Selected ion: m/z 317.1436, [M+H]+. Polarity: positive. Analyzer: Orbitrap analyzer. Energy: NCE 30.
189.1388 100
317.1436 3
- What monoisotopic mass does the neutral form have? 316.1358
- What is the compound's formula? C16H20N4OS
- Which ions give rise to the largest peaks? 189.1388 C12H17N2+
- Give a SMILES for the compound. O=C(CN1CCC(Cc2cccnc2)CC1)Nc1nccs1
